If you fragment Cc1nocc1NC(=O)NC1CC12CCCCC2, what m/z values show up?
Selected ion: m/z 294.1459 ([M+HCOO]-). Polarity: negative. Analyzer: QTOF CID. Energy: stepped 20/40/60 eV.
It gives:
| m/z | rel. int. |
|---|---|
| 248.1403 | 100 |
| 207.1134 | 76 |
| 97.0405 | 16 |
| 179.1189 | 4 |
Ion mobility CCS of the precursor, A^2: 238.5
